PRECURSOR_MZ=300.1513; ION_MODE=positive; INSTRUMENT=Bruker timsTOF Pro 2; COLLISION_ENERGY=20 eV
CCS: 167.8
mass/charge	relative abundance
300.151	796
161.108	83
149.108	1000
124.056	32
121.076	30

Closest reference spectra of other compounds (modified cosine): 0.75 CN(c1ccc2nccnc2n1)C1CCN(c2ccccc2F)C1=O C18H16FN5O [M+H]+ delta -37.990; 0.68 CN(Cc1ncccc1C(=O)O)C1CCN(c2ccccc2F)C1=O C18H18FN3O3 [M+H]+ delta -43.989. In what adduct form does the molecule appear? [M+H]+. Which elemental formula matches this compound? C17H18FN3O. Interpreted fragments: 149.108 C9H13N2+; 124.056 C7H7FN+; 121.076 C7H9N2+. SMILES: CN(Cc1ccccn1)C1CCN(c2ccccc2F)C1=O.
